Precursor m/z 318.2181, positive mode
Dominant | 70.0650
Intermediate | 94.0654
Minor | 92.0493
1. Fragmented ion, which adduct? [M+H]+
2. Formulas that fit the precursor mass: C18H27N3O2 (+1.6 ppm), C15H28FN3O3 (-2.0 ppm), C8H25F2N9O2 (+2.8 ppm), C16H26F3N3 (+9.3 ppm), C13H25F2N7 (-9.9 ppm); 12 CHNOPSFCl formulas within 10 ppm
3. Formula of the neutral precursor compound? C18H27N3O2
4. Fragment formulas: 94.0654 C6H8N+; 92.0493 C6H6N+; 70.0650 C4H8N+
5. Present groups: amide; pyridine; pyrrolidine
6. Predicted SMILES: CN(Cc1cccnc1)C(=O)C1CCCN1C(=O)CC(C)(C)C
7. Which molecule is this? 1-(3,3-dimethylbutanoyl)-N-methyl-N-[(pyridin-3-yl)methyl]pyrrolidine-2-carboxamide
8. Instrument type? Bruker timsTOF Pro 2
9. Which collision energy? 60 eV
10. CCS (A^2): 176.2
